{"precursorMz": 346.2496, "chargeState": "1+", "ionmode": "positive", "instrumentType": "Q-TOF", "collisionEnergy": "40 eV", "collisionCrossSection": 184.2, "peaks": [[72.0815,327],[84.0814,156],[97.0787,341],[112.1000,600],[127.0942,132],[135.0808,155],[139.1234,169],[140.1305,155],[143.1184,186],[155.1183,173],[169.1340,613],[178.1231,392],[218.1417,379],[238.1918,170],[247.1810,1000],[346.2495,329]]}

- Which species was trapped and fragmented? [M+H]+
- From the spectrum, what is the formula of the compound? C20H31N3O2
- Annotated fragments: 247.1810 C15H23N2O+; 169.1340 C9H17N2O+; 112.1000 C6H12N2+
- Functional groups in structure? lactam; tertiary amine; benzene ring; piperazine
- Connectivity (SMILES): Cc1ccccc1OCCN1CCN(C2CCN(C(C)C)C2=O)CC1
